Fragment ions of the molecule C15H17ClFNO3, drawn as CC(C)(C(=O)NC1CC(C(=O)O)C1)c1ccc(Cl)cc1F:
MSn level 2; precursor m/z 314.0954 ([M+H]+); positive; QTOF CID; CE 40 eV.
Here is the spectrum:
strong (>30%): 143.0065 171.0380
medium (5-30%): 98.0610
